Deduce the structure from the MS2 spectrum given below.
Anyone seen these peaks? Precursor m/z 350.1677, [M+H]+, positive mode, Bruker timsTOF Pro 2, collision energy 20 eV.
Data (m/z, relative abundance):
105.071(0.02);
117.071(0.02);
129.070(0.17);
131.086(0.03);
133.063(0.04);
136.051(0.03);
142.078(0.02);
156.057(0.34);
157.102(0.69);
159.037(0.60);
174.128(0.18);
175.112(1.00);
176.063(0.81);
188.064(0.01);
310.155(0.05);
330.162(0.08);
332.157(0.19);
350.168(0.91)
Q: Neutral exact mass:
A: 349.1602
Q: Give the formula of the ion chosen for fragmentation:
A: C18H22F2N3O2+
Q: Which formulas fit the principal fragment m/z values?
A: 176.063 C6H8F2N3O+; 175.112 C12H15O+; 157.102 C12H13+
Q: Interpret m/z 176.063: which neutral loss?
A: C12H14O
Q: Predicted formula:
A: C18H21F2N3O2
Q: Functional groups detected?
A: amide, benzene ring, pyrazole
Q: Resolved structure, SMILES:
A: CCC1(CNC(=O)c2cnn(C)c2C(F)F)OCCc2ccccc21
